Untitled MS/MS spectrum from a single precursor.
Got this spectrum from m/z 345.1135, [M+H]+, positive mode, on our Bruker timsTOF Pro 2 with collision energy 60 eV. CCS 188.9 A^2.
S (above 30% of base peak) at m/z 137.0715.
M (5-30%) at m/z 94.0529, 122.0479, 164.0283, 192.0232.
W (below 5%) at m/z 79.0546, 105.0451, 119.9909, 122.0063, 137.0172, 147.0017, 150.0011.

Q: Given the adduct [M+H]+, what is the neutral mass? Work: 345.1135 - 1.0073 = 344.1062 Da.
Neutral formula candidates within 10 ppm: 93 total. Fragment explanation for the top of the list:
C12H17FN6O3S -1.3 ppm, 100%
C15H16N6O2S +2.0 ppm, 100%
C10H17ClN10S +4.5 ppm, 100%
Coverage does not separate C15H16N6O2S from C10H17ClN10S; the formula is C15H16N6O2S (+2.0 ppm, RDBE 11).
Observed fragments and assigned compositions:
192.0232 C8H6N3OS+, loss of C7H11N3O
164.0283 C7H6N3S+, loss of C8H11N3O2
137.0715 C7H9N2O+, loss of C8H8N4OS
94.0529 C5H6N2+, loss of C10H11N4O2S
Taken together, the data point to N-[4-(5-carbamoyl-1H-pyrrol-3-yl)-1,3-thiazol-2-yl]-5-(propan-2-yl)-1H-pyrazole-3-carboxamide (C15H16N6O2S; CC(C)c1cc(C(=O)Nc2nc(-c3c[nH]c(C(N)=O)c3)cs2)n[nH]1).
